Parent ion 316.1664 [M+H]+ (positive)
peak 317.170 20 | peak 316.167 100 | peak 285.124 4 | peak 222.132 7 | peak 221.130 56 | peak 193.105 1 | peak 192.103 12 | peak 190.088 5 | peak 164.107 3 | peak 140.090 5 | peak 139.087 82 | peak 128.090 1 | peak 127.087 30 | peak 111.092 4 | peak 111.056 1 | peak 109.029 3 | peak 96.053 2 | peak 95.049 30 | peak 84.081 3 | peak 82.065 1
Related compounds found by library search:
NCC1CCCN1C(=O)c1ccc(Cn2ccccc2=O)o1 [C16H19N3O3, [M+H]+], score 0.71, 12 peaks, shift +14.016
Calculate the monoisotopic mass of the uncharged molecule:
315.1583
Candidate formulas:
C17H21N3O3 (+2.6 ppm), C9H25N5O5S (+4.7 ppm), C13H27ClFNO4 (-6.8 ppm); 33 CHNOPSFCl formulas within 10 ppm
Composition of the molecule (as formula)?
C17H21N3O3
Give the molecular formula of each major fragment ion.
285.124 C16H17N2O3+; 221.130 C12H17N2O2+; 192.103 C11H14NO2+; 190.088 C11H12NO2+; 139.087 C7H11N2O+; 127.087 C6H11N2O+; 111.092 C6H11N2+; 95.049 C6H7O+
Which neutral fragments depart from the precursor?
CH5N (methylamine) to 285.124
Motif-indicating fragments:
84.081 = tetrahydropyridinium (piperidine type)
What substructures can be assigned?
amide; secondary amine; pyridine; piperidine; furan
Connectivity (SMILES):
CNC1CCCN(C(=O)c2ccc(Cn3ccccc3=O)o2)C1
Instrument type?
Bruker timsTOF Pro 2
Which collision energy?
20 eV
Collision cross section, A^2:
169.9
